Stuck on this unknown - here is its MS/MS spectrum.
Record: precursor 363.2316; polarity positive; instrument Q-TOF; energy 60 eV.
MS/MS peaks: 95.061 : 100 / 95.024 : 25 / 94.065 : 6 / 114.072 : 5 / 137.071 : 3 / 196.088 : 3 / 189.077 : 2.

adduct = [M+H]+
formula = C18H27FN6O
smiles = CC(C)n1nccc1C(=O)N(C)CC1CC(F)CN1Cc1nccn1C
